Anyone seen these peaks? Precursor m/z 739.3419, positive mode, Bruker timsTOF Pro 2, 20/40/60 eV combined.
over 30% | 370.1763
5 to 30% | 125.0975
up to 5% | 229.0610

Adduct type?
[2M+H]+
From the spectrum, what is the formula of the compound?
C20H23N3O4
Major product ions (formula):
370.1763 C20H24N3O4+; 125.0975 C8H13O+
What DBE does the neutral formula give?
11
Structure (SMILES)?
C1(NC(=O)c2ccc(-n3ncc(C(=O)O)c3C)cc2)C2CCOC2C1(C)C
